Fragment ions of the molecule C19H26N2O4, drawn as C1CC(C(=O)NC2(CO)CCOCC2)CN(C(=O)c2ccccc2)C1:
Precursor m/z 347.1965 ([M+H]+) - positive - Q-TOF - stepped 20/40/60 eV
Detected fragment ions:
77.0387 (275, C6H5+), 97.0649 (34, C6H9O+), 105.0338 (999, C7H5O+), 188.1076 (92, C12H14NO+), 215.1186 (184, C13H15N2O+), 216.1024 (253, C13H14NO2+), 233.1292 (73, C13H17N2O2+), 234.1129 (53, C13H16NO3+), 329.1863 (330, C19H25N2O3+), 347.1970 (290, C19H27N2O4+)
